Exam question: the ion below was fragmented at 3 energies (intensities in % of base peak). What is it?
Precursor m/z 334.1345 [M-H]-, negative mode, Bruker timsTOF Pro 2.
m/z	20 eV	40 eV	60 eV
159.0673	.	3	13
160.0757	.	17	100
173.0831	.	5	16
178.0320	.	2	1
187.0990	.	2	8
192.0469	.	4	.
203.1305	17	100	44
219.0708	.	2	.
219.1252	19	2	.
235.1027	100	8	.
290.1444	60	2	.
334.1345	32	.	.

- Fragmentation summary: 290.1444 C14H20N5S-, 235.1027 C11H15N4S-, 203.1305 C11H15N4-, 173.0831 C9H9N4-, 159.0673 C8H7N4-
- Neutral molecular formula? C15H21N5O2S
- Proposed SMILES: CCCCc1c(C)nc2nc(SCC3CNC(=O)O3)nn2c1C
